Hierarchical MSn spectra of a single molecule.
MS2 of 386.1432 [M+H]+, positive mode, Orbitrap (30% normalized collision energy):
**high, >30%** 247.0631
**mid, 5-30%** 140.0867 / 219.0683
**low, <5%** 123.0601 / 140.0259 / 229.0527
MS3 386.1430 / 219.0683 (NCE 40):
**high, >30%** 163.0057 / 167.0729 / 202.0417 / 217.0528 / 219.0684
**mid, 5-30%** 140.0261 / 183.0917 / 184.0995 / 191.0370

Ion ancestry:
C21H22ClFN3O+, minus C9H10FNO gives C12H12ClN2+
Question: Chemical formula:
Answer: C21H21ClFN3O
Question: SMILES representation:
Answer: c1cc(N2CCC(C(=O)NCCc3ccccc3F)CC2)c(C#N)cc1Cl
